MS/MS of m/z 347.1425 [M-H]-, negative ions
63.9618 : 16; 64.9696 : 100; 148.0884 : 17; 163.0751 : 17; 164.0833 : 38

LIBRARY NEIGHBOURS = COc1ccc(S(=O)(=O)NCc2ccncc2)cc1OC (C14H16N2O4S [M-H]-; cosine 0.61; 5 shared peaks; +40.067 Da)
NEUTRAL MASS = 348.1508
FORMULA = C18H24N2O3S
GROUPS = sulfonamide; benzene ring; pyridine
NAME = 4-ethoxy-5-isopropyl-2-methyl-N-(4-pyridinylmethyl)benzenesulfonamide
SMILES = CCOc1cc(C)c(S(=O)(=O)NCc2ccncc2)cc1C(C)C
INSTRUMENT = Orbitrap ID-X
COLLISION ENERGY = NCE 60%
